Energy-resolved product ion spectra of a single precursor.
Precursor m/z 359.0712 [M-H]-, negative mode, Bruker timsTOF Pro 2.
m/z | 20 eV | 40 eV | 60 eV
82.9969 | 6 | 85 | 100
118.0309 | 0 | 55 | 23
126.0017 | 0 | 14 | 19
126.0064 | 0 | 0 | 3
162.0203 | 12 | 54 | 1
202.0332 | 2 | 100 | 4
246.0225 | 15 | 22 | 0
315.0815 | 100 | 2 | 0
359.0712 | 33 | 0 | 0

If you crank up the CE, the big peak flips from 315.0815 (C16H15N2O3S-) to 82.9969 (C4H3S-).
Q: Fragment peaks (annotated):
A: 315.0815 C16H15N2O3S-; 202.0332 C11H8NOS-; 126.0017 C5H4NOS-; 118.0309 C7H4NO-; 82.9969 C4H3S-
Q: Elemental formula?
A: C17H16N2O5S
Q: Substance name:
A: 4-[3-(thiophene-2-amido)benzoyl]morpholine-3-carboxylic acid
Q: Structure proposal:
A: O=C(Nc1cccc(C(=O)N2CCOCC2C(=O)O)c1)c1cccs1
